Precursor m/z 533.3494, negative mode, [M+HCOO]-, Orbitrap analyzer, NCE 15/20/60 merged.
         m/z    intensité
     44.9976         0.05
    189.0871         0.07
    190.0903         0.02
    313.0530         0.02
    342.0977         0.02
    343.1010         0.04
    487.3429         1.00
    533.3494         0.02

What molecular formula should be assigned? C30H48O5. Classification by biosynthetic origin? Terpenoids / Triterpenoids / Oleanane triterpenoids. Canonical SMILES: C12(C)CCC3(C(=O)O)CCC(C)(C)CC3C1=CCC1C3(C)CC(O)C(O)C(C)(CO)C3CCC12C. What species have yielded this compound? Terminalia arjuna, Terminalia alata, Phytolacca dodecandra, among others.
